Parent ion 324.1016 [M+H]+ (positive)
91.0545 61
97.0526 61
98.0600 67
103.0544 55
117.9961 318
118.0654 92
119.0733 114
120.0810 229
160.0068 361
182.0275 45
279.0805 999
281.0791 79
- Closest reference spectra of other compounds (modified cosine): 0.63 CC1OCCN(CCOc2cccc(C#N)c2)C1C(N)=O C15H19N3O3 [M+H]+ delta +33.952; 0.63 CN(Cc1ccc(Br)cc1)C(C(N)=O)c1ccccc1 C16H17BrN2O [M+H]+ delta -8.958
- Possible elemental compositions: C14H17N3O4S (+1.1 ppm), C9H15ClF5N5 (+2.2 ppm), C9H18ClN7O2S (+3.7 ppm); 63 CHNOPSFCl formulas within 10 ppm
- Formula: C14H17N3O4S
- Can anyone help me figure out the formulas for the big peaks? 279.0805 C13H15N2O3S+, 160.0068 C5H6NO3S+, 120.0810 C8H10N+, 119.0733 C8H9N+, 117.9961 C3H4NO2S+
- Present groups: amide, sulfonamide, benzene ring
- Translate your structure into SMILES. Cc1noc(C)c1S(=O)(=O)NC(Cc1ccccc1)C(N)=O
- Instrument: Bruker timsTOF Pro 2
- Which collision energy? stepped 20/40/60 eV
- Collision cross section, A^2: 169.3
